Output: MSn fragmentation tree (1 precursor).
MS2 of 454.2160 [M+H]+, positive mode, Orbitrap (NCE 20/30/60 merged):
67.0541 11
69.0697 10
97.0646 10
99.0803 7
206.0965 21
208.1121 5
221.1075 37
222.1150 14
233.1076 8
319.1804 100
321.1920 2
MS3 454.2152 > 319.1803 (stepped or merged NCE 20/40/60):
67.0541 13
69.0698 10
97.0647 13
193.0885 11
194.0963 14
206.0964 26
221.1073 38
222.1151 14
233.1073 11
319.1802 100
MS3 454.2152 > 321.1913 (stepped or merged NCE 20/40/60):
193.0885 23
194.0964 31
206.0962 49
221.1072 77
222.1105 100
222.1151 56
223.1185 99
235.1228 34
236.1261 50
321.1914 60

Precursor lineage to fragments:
C25H32N3O3S+ -(C4H9NO2S)-> C21H23N2O+
formula	C25H31N3O3S
smiles	O=S1(=O)CCN(Cc2cc(NCC3CCOCC3)c3[nH]c(-c4ccccc4)cc3c2)CC1
